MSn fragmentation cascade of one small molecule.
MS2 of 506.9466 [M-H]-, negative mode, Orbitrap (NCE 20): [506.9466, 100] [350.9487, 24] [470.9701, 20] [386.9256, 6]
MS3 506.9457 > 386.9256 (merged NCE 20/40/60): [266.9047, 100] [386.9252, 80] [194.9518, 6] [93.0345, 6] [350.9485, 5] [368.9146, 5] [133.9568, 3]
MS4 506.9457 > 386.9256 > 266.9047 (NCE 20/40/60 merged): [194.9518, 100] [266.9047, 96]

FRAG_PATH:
C22H11Cl4N2O4- -(C7H4O2)-> C15H7Cl4N2O2- -(C7H4O2)-> C8H3Cl4N2-
Which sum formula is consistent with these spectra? C22H12Cl4N2O4
So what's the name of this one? Marinopyrrole A
Write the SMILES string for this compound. O=C(c1ccccc1O)c1[nH]c(Cl)c(Cl)c1-n1c(C(=O)c2ccccc2O)cc(Cl)c1Cl
